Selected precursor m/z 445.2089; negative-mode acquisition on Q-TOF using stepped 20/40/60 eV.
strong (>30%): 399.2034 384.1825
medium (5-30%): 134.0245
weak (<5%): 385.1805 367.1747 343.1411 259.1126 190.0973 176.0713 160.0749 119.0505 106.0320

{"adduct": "[M+HCOO]-", "precursor_ion": "C22H29N4O6-", "fragments": "399.2034 C21H27N4O4-; 343.1411 C17H19N4O4-; 134.0245 C7H4NO2-", "neutral_losses": "CH2O2 (formic acid from the adduct) to 399.2034", "formula": "C21H28N4O4", "smiles": "N(C(=O)CCN1CCC(OC)(c2nc(C3CC3)no2)CC1)c1ccc(OC)cc1"}
